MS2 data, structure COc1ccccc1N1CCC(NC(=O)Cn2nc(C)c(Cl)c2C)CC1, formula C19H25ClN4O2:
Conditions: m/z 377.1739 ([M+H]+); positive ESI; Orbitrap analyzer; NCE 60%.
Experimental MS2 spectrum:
55.054=62 C4H7+
67.054=11 C5H7+
120.044=17 C7H6NO+
121.052=60
130.065=17 C9H8N+
133.052=14
134.060=27 C8H8NO+
136.076=100 C8H10NO+
143.037=60 C6H8ClN2+
147.068=14
160.075=19 C10H10NO+
162.091=57 C10H12NO+
170.048=19 C7H9ClN3+
174.091=35 C11H12NO+
175.099=11
190.123=37 C12H16NO+
